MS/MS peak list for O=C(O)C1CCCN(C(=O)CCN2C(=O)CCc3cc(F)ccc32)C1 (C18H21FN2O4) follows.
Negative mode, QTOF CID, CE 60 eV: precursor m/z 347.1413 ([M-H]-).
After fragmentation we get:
128.0709 : 4 C6H10NO2- / 134.0410 : 34 C8H5FN- / 136.0563 : 15 C8H7FN- / 138.0915 : 5 C8H12NO- / 142.0293 : 22 C9H4NO- / 144.0454 : 11 C9H6NO- / 146.0413 : 13 C9H5FN- / 159.0560 : 5 C9H7N2O- / 160.0633 : 4 / 161.0716 : 15 C9H9N2O- / 162.0387 : 47 / 164.0518 : 100 C9H7FNO-
Ion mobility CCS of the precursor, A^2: 175.1
